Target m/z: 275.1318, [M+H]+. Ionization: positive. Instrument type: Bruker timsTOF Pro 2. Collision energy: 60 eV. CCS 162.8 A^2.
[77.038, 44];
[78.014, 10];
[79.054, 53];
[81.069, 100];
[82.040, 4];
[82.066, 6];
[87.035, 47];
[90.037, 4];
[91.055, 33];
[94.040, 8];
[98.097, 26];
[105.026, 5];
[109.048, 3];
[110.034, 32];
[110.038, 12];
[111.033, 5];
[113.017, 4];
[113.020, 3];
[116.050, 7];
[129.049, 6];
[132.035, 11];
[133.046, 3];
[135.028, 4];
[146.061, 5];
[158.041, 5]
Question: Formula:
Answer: C11H16F2N4O2
Question: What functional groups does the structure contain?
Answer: alcohol; urea; pyrazole
Question: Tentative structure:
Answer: O=C(NCC1CCCC1O)Nc1cnn(C(F)F)c1
